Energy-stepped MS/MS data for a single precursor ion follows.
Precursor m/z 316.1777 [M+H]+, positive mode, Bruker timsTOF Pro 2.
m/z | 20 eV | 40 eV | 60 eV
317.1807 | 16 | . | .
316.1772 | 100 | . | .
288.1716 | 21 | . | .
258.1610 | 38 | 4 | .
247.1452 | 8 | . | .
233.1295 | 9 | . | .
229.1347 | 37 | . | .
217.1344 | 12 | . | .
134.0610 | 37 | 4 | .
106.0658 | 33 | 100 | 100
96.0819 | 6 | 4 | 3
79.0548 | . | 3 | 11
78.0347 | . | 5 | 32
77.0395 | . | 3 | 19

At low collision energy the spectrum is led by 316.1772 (C16H22N5O2+); at high energy, 106.0658 (C7H8N+) takes over.
{"fragments": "229.1347 C14H17N2O+, 217.1344 C13H17N2O+, 134.0610 C8H8NO+, 106.0658 C7H8N+, 79.0548 C6H7+, 78.0347 C5H4N+, 77.0395 C6H5+", "formula": "C16H21N5O2", "smiles": "CCc1cccnc1C(=O)N1CCCC(O)(Cn2ccnn2)C1", "name": "1-(3-ethylpyridine-2-carbonyl)-3-[(1H-1,2,3-triazol-1-yl)methyl]piperidin-3-ol"}
